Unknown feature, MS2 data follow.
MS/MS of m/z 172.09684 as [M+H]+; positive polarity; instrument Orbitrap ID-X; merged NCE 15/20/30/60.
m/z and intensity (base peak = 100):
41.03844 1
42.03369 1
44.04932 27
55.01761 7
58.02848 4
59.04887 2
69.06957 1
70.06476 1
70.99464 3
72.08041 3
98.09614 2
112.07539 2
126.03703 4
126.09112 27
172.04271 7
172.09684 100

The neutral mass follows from [M+H]+ as 172.09684 - 1.0073 = 171.0896 Da.
One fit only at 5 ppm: C8H13NO3 (error +0.1 ppm, ring plus double bond equivalents 3).
Proposed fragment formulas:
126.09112 C7H12NO+, loss of formic acid (or H2O + CO) (CH2O2)
58.02848 C2H4NO+, loss of C6H10O2
55.01761 C3H3O+, loss of C5H11NO2
44.04932 C2H6N+, loss of C6H8O3
Fragment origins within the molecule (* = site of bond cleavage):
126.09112 *C1(C)CCC(=O)N(C)C1
58.02848 *C(=O)N(*)C
55.01761 *CCC(*)=O
The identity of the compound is CN1CC(C)(C(=O)O)CCC1=O, formula C8H13NO3.
